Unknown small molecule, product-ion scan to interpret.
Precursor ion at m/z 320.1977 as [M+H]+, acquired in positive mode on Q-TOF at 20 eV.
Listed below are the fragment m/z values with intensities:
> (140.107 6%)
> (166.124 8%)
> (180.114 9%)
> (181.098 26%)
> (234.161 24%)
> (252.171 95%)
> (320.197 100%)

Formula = C17H25N3O3
Groups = amide; piperazine
Smiles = CC(C)c1cc(C(=O)N2CCN(C(=O)C3CC3)CC2(C)C)no1
